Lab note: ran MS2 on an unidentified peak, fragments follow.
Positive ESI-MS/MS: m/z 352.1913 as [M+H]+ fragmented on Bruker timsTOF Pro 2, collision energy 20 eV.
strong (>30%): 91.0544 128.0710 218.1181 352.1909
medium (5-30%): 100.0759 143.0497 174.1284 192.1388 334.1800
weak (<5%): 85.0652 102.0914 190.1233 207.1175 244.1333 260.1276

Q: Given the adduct [M+H]+, what is the neutral mass? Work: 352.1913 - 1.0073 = 351.1840 Da.
A 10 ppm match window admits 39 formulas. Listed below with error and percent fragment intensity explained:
C19H26FNO4 -1.6 ppm, 93%
C22H25NO3 +1.7 ppm, 100%
C16H26N5O2P +4.6 ppm, 100%
C15H22FN7O2 +6.0 ppm, 100%
Equal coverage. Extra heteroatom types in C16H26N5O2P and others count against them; C22H25NO3 stands (+1.7 ppm, RDBE 11).
Explaining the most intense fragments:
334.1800 C22H24NO2+, loss of water (H2O)
218.1181 C13H16NO2+, loss of C9H10O
192.1388 C12H18NO+, loss of C10H8O2
190.1233 C12H16NO+, loss of C10H10O2
174.1284 C12H16N+, loss of C10H10O3
143.0497 C10H7O+, loss of C12H19NO2
128.0710 C6H10NO2+, loss of C16H16O
100.0759 C5H10NO+, loss of C17H16O2
91.0544 C7H7+, loss of C15H19NO3; benzyl/tropylium
Answer: 2-{3-[(benzyloxy)methyl]pyrrolidine-1-carbonyl}-2,3-dihydro-1H-inden-2-ol; C22H25NO3; O=C(N1CCC(COCc2ccccc2)C1)C1(O)Cc2ccccc2C1
